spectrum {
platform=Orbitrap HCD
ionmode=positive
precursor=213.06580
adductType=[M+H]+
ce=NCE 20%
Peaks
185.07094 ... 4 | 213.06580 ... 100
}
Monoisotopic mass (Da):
212.0586
Which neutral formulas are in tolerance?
C12H8N2O2 (-0.3 ppm), C9H12ClF3 (+2.6 ppm), C7H11F3N2S (-4.6 ppm); 5 CHNOPSFCl formulas within 5 ppm
Give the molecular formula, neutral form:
C12H8N2O2
Neutral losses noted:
CO (carbon monoxide) to 185.07094
Superclass/class:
Organoheterocyclic compounds > Benzoxazines
Can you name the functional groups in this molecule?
aniline nitrogen, benzene ring
Output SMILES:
Nc1cc2nc3ccccc3oc-2cc1=O
Common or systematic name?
2-Amino-3H-phenoxazin-3-one
